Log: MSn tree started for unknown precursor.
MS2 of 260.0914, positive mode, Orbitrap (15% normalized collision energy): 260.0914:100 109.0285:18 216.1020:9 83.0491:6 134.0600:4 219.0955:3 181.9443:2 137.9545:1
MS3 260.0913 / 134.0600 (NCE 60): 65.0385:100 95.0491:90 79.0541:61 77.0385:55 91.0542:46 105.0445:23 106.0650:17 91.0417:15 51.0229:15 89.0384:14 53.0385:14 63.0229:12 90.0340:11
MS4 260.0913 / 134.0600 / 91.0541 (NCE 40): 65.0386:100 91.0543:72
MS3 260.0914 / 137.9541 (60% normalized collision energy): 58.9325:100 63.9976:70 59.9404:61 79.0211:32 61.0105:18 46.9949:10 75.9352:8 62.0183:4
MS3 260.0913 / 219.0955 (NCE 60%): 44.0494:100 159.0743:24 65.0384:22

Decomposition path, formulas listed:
C14H14NO4+, minus C6H6O3 gives C8H8NO+, minus CHNO gives C7H7+
Which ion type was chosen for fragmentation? [M+H]+
Q: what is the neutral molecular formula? C14H13NO4
Q: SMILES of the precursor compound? Cc1cc(NC(=O)c2ccoc2C)ccc1C(=O)O
